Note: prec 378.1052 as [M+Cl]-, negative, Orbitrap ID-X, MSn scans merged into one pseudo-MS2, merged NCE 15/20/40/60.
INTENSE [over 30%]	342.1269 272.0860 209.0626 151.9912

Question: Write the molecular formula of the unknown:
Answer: C18H21N3O2S
Question: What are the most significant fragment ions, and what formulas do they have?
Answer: 342.1269 C18H20N3O2S-; 272.0860 C14H14N3OS-; 209.0626 C9H11N3OS-
Question: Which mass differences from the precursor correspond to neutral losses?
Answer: ClH (hydrogen chloride) to 342.1269
Question: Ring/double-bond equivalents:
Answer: 10
Question: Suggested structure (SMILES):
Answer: Cc1ccc(C(=O)CSc2ccc(NC(=O)C(C)C)nn2)c(C)c1
